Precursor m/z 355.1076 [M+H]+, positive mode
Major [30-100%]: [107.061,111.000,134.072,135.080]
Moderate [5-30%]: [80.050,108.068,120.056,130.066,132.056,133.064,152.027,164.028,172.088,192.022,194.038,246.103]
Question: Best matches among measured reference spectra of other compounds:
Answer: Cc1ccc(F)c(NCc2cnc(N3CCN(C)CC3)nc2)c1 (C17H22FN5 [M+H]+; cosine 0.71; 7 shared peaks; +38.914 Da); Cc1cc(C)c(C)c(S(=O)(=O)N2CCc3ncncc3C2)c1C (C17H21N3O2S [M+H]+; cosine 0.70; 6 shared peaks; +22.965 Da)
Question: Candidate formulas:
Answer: C10H14F4N8S (+1.4 ppm), C17H15ClN6O (+2.1 ppm), C15H19FN4OS2 (+5.3 ppm); 113 CHNOPSFCl formulas within 10 ppm
Question: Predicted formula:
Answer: C17H15ClN6O
Question: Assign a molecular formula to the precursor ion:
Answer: C17H16ClN6O+
Question: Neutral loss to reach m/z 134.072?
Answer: C10H8ClN3O
Question: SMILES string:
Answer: c1c(Cl)cccc1-n1nnc(C(=O)N2CCc3cncnc3C2)c1C
Question: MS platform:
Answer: Bruker timsTOF Pro 2
Question: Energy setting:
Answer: 60 eV
Question: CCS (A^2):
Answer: 195.4
